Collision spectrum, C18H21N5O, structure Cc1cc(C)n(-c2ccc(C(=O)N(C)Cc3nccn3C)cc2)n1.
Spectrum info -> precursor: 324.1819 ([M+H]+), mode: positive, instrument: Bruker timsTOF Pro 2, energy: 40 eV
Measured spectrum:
95.0605(42);
103.0543(3);
128.0623(2);
130.0658(10);
132.0686(3);
144.0804(4);
156.0688(3);
170.0838(2);
171.0922(21);
199.0874(100)
